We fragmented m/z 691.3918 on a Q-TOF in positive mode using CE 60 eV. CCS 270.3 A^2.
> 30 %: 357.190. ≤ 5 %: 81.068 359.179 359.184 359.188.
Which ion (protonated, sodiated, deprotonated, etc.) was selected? [2M+Na]+
Formula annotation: C17H26N4O3
Formula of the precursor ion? C34H52N8NaO6+
How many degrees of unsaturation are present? 7
Canonical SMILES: c1c(C)nc(N2CCN(C(=O)CCC3CCCO3)CC2)nc1OC
